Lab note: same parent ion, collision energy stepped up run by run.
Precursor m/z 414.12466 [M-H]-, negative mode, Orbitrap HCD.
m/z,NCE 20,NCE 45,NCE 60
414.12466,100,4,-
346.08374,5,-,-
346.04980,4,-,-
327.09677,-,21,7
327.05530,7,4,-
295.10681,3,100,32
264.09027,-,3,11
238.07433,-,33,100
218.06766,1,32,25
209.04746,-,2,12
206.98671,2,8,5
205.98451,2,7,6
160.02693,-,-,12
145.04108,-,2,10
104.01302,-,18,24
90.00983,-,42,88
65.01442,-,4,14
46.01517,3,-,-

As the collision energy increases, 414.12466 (C19H20N5O4S-) gives way to 238.07433 (C12H8N5O-) as the dominant ion.
FRAGMENTS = 264.09027 C14H10N5O-, 238.07433 C12H8N5O-, 218.06766 C9H8N5O2-, 209.04746 C11H5N4O-, 160.02693 C6H2N5O-, 104.01302 C4N4-, 90.00983 C4N3-
FORMULA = C19H21N5O4S
SMILES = N#Cc1c(N2CCOCC2)n[nH]c1NC(=O)c1ccc(S(=O)(=O)CC2CC2)cc1
